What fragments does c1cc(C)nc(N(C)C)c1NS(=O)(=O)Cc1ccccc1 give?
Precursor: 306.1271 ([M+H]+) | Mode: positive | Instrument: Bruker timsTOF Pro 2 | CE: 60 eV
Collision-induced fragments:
mz,intensity,formula
80.050,267,
81.057,112,
91.054,212,C7H7+
94.065,199,C6H8N+
95.073,134,
107.061,168,C6H7N2+
109.076,51,C6H9N2+
121.076,180,C7H9N2+
122.084,999,C7H10N2+
136.087,112,C7H10N3+
CCS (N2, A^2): 166.7
